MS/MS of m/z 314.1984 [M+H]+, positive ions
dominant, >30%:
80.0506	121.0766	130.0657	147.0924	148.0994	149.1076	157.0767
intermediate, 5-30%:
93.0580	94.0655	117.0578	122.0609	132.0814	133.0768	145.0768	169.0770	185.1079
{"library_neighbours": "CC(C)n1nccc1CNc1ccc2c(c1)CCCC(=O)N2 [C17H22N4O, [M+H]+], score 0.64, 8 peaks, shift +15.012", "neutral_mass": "313.1903", "formula": "C17H23N5O", "fragments": "157.0767 C10H9N2+; 147.0924 C9H11N2+; 121.0766 C7H9N2+", "smiles": "CC(=O)Nc1cccc2c1CCCN2Cc1cn(C(C)C)nn1", "instrument": "Bruker timsTOF Pro 2", "collision_energy": "60 eV", "ccs": "175.8"}
